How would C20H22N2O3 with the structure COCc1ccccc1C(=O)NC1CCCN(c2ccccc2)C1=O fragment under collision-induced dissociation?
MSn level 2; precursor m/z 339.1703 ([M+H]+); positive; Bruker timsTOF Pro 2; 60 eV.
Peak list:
65.0388	3.9% C5H5+
77.0388	6.3% C6H5+
91.0545	100.0% C7H7+
104.0498	8.6% C7H6N+
106.0656	3.2% C7H8N+
116.0500	2.2% C8H6N+
119.0494	38.7% C8H7O+
130.0656	2.0% C9H8N+
144.0813	4.4% C10H10N+
146.0970	26.6% C10H12N+
149.0606	17.2% C9H9O2+
